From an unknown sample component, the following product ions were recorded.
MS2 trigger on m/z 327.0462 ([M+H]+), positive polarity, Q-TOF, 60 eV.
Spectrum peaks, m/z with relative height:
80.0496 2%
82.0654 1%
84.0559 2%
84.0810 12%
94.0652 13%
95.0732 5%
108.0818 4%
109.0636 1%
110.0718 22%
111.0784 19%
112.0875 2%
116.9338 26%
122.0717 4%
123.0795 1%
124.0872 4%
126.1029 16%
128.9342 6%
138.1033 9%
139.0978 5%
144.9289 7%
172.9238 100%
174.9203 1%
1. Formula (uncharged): C12H15BrN4O2
2. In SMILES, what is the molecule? CC(C)c1nnc(CNC(=O)c2occc2Br)n1C
